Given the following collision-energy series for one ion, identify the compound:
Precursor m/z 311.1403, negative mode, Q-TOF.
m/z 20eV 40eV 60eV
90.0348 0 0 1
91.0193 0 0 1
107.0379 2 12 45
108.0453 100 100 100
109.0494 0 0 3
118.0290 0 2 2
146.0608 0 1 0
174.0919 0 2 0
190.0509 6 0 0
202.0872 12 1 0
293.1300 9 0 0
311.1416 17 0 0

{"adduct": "[M-H]-", "fragments": "202.0872 C12H12NO2-, 108.0453 C6H6NO-, 107.0379 C6H5NO-", "formula": "C18H20N2O3", "smiles": "CC(NC(=O)CCC(=O)Nc1ccccc1O)c1ccccc1"}
